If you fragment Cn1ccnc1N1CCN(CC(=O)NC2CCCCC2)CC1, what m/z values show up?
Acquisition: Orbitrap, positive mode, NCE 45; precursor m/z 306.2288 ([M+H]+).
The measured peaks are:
<peaks>
179.1293, 100 C9H15N4+
98.0713, 72 C4H8N3+
306.2293, 37 C16H28N5O+
82.0651, 31 C5H8N+
124.0870, 20 C6H10N3+
122.0713, 15 C6H8N3+
70.0651, 3 C4H8N+
209.1651, 2 C12H21N2O+
</peaks>
